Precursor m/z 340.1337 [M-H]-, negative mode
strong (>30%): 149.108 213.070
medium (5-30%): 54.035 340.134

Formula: C15H23N3O4S
Fragments: 213.070 C9H13N2O2S-; 149.108 C9H13N2-; 54.035 C3H4N-
Rdbe: 6
Smiles: Cn1cc(S(=O)(=O)N2CCCCC2C(=O)O)c(C2CCCC2)n1
Instrument: Orbitrap ID-X, MSn scans merged into one pseudo-MS2
Collision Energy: stepped or merged NCE 20/30/40/60
